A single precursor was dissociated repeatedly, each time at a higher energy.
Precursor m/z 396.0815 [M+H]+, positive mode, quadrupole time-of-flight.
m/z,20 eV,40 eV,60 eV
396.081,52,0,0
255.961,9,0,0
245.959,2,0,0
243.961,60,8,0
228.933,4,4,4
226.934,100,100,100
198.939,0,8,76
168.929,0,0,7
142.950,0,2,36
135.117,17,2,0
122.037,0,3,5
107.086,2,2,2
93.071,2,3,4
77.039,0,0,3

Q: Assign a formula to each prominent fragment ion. 243.961 C8H7BrNO3+; 226.934 C8H4BrO3+; 198.939 C7H4BrO2+; 142.950 C5H4Br+; 135.117 C10H15+
Formula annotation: C18H22BrNO4
Structure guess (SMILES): O=C(NCC1(C2CCCCO2)CCC1)c1cc2c(cc1Br)OCO2
